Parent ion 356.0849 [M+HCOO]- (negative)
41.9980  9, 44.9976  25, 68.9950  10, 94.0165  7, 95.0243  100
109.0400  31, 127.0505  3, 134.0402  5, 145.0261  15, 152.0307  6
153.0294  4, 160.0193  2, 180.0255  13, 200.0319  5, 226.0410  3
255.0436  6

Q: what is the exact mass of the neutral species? 311.0882
Anyone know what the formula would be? C14H12F3N3O2
PRECURSOR_FORMULA: C15H13F3N3O4-
Key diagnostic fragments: 41.9980 = cyanate
Please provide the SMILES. c1ccc(C(F)(F)F)c(CNC(=O)c2cnc(OC)nc2)c1
What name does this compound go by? 2-METHOXY-N-{[2-(TRIFLUOROMETHYL)PHENYL]METHYL}PYRIMIDINE-5-CARBOXAMIDE
Which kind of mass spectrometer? Orbitrap ID-X
Collision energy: 60% (normalized)
